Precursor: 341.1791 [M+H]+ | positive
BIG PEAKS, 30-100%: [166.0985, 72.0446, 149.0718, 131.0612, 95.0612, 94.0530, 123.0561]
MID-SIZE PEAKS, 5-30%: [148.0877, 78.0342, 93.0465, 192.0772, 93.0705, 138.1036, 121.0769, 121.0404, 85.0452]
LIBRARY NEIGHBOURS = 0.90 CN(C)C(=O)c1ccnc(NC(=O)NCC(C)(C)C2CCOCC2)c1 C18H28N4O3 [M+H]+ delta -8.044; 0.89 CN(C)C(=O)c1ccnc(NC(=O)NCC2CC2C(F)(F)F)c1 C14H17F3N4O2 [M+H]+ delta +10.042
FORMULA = C16H22F2N4O2
PRECURSOR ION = C16H23F2N4O2+
FRAGMENTS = 192.0772 C9H10N3O2+, 94.0530 C5H6N2+, 85.0452 C5H6F+, 78.0342 C5H4N+, 72.0446 C3H6NO+
SMILES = c1cc(C(=O)N(C)C)cc(NC(=O)NCCC2CCC(F)(F)C2)n1
INSTRUMENT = Bruker timsTOF Pro 2
COLLISION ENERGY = 60 eV
CCS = 185.1
